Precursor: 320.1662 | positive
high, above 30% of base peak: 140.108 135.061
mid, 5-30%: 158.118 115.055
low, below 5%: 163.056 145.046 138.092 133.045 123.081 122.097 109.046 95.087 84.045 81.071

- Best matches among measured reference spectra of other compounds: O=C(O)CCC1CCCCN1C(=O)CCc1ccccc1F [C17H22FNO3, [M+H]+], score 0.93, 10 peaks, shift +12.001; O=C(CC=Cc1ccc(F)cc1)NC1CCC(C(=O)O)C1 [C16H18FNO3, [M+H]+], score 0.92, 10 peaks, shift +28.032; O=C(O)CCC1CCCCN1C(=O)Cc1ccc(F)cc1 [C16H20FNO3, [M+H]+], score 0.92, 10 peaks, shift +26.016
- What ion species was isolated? [M+H]+
- Which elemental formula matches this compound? C18H22FNO3
- Fingerprint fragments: 109.046 = fluorobenzyl
- From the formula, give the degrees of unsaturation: 8
- Molecular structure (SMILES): O=C(O)CCC1CCCCN1C(=O)CC=Cc1ccc(F)cc1
- Title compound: 3-{1-[4-(4-fluorophenyl)but-3-enoyl]piperidin-2-yl}propanoic acid
- MS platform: Bruker timsTOF Pro 2
- Which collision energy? 40 eV
- Collision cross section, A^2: 179.9
